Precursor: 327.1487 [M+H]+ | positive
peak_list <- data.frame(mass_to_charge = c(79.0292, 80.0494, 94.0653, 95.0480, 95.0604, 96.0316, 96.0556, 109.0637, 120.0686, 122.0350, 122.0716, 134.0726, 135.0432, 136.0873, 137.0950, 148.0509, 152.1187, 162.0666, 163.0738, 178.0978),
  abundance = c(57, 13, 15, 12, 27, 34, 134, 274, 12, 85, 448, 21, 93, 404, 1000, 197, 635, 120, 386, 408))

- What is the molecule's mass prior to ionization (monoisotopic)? 326.1413
- So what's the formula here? C14H22N4O3S
- Can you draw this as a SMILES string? CC1(NC(=O)Nc2ccc(C(C)(C)C)nn2)CCS(=O)(=O)C1
- Instrument: Bruker timsTOF Pro 2
- Collision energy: 60 eV
- CCS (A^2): 178.8
